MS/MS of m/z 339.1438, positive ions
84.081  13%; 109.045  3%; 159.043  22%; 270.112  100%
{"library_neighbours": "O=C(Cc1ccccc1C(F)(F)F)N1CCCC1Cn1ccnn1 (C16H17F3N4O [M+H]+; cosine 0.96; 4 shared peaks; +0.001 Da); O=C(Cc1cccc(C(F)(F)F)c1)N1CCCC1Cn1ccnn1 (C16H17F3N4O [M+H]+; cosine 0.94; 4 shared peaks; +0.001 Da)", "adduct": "[M+H]+", "formula": "C16H17F3N4O", "precursor_ion": "C16H18F3N4O+", "fragments": "270.112 C14H15F3NO+; 159.043 C8H6F3+; 84.081 C5H10N+", "smiles": "FC(F)(F)c1ccc(CC(=O)N2CCCC2Cn2ccnn2)cc1", "instrument": "Bruker timsTOF Pro 2", "collision_energy": "20/40/60 eV combined", "ccs": "167.5"}
